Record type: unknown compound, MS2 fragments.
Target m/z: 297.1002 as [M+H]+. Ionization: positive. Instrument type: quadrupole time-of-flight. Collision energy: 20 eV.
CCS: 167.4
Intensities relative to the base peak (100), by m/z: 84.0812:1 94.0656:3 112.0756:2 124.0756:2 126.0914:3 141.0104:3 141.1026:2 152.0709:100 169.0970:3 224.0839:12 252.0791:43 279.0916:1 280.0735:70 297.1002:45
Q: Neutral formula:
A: C14H17ClN2O3
Q: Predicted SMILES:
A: NC(=O)C1CCCN(C(=O)COc2ccc(Cl)cc2)C1
